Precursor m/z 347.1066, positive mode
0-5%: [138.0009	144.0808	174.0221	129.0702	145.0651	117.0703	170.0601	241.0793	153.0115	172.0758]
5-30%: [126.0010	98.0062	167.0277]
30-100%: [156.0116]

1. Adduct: [M+H]+
2. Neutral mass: 346.0987
3. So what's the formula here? C17H18N2O4S
4. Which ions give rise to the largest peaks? 167.0277 C7H7N2OS+, 156.0116 C6H6NO2S+, 138.0009 C6H4NOS+, 126.0010 C5H4NOS+, 98.0062 C4H4NS+
5. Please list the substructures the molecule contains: carboxylic acid, amide, methoxy, benzene ring, pyrrolidine, thiazole
6. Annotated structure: COCc1nc(C(=O)N2CC(C(=O)O)C(c3ccccc3)C2)cs1
7. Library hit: rac-(3R,4R)-1-[2-(methoxymethyl)-1,3-thiazole-4-carbonyl]-4-phenylpyrrolidine-3-carboxylic acid
8. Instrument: Bruker timsTOF Pro 2
9. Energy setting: 40 eV
10. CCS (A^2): 182.4
